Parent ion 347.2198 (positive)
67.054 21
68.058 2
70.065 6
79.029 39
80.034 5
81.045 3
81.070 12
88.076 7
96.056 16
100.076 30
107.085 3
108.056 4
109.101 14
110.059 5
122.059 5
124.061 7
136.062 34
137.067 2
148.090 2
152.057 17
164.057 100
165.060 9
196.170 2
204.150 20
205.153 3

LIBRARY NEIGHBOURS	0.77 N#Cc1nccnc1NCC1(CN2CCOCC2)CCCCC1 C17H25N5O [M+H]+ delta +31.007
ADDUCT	[M+H]+
CANDIDATE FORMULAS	C12H29F3N6S (-0.4 ppm), C17H26N6O2 (+2.3 ppm), C25H27F (+8.2 ppm); 28 CHNOPSFCl formulas within 10 ppm
FORMULA	C17H26N6O2
GROUPS	tertiary amine; morpholine
SMILES	O=c1[nH]nc2ccc(NCC3(CN4CCOCC4)CCCCC3)nn12
INSTRUMENT	Bruker timsTOF Pro 2
COLLISION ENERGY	60 eV
CCS	178.7
